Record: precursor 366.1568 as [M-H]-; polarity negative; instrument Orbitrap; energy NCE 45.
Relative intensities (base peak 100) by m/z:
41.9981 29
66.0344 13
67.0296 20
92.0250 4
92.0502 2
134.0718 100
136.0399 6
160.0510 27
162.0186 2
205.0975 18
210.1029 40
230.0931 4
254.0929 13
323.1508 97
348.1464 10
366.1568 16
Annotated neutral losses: CHNO (isocyanic acid) to 323.1508
Which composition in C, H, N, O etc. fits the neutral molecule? C19H21N5O3
Annotated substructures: amide; aniline nitrogen; benzene ring; morpholine; pyrimidine
Elucidated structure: Nc1nc(C2CC2)ncc1C(=O)Nc1cccc(C(=O)N2CCOCC2)c1
Identified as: 4-amino-2-cyclopropyl-N-[3-(morpholine-4-carbonyl)phenyl]pyrimidine-5-carboxamide
